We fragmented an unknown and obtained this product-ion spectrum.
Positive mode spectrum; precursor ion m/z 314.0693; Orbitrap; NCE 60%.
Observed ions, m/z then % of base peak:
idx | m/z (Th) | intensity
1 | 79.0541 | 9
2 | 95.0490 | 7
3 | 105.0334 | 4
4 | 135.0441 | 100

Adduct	[M+H]+
Precursor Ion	C16H13ClN3O2+
Diagnostic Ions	135.0441 = methylenedioxybenzyl or methoxybenzoyl
Formula	C16H12ClN3O2
Rdbe	12
Class	Benzodiazines
Smiles	Clc1ccc2ncnc(NCc3ccc4c(c3)OCO4)c2c1
Name	MBCQ
